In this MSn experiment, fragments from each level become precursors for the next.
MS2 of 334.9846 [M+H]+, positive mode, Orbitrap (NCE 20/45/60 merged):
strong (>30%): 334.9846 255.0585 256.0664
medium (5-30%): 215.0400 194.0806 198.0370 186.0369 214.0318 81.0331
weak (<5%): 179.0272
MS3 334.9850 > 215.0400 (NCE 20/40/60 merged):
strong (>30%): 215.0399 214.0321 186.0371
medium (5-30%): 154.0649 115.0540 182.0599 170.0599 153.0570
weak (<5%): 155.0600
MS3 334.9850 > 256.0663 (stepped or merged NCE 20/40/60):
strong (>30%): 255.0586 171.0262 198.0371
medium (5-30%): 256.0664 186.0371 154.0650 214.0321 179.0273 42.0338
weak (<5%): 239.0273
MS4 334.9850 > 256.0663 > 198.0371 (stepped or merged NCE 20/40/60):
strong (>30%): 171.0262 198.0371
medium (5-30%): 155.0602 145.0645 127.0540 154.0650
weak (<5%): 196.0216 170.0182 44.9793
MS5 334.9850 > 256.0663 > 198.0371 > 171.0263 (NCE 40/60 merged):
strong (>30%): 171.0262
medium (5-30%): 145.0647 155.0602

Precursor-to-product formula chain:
C14H12BrN2OS+ -(Br)-> C14H12N2OS+
formula	C14H11BrN2OS
smiles	Cc1sc2ncn(C)c(=O)c2c1-c1ccc(Br)cc1
